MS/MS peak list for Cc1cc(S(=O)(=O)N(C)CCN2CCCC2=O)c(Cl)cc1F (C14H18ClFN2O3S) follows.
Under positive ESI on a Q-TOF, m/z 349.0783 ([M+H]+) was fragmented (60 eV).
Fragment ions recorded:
69.0334 7 C4H5O+
82.0654 6 C5H8N+
84.0810 25 C5H10N+
94.0659 3
107.0295 2 C7H4F+
112.0761 100 C6H10NO+
125.1079 10 C7H13N2+
143.0068 8
